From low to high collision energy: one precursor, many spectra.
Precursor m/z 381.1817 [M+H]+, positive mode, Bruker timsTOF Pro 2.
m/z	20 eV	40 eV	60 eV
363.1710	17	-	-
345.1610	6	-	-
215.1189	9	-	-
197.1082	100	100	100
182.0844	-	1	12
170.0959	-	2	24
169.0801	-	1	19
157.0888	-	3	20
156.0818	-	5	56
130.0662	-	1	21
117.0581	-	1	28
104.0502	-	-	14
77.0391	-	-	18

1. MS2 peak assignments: 363.1710 C22H23N2O3+; 197.1082 C13H13N2+; 182.0844 C12H10N2+; 104.0502 C7H6N+; 77.0391 C6H5+
2. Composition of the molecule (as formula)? C22H24N2O4
3. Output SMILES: COc1cc(CO)c(OCc2nn(-c3ccccc3)c3c2CCC3)c(CO)c1
